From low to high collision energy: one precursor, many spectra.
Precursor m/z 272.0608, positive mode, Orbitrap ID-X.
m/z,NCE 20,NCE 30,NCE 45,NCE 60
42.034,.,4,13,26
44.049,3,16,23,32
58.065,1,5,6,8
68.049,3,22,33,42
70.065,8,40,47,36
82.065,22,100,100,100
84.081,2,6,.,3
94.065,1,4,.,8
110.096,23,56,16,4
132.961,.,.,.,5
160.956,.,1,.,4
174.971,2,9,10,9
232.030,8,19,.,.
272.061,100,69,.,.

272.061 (C13H16Cl2NO+) dominates at low energy and 82.065 (C5H8N+) at high energy.
Which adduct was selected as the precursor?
[M+H]+
Which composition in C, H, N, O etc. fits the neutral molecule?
C13H15Cl2NO
Chemotaxonomic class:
Halobenzenes
SMILES:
C#CCN(C)CCCOc1ccc(Cl)cc1Cl
Name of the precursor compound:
Clorgiline
